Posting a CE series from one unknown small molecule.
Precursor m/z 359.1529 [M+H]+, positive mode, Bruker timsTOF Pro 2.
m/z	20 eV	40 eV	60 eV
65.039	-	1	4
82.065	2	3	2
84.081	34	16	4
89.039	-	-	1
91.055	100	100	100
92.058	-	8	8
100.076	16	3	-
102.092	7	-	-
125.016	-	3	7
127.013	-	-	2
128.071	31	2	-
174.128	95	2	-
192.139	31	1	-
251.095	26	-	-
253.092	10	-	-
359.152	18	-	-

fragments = 251.095 C13H16ClN2O+; 192.139 C12H18NO+; 174.128 C12H16N+; 128.071 C6H10NO2+; 100.076 C5H10NO+; 91.055 C7H7+; 84.081 C5H10N+
formula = C20H23ClN2O2
smiles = O=C(NCc1cccc(Cl)c1)N1CCC(OCc2ccccc2)CC1
